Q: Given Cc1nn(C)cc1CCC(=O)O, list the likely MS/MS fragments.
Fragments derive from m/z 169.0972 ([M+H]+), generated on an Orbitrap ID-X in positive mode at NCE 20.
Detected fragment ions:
large: 109.076	169.097. medium: 95.024	113.034.
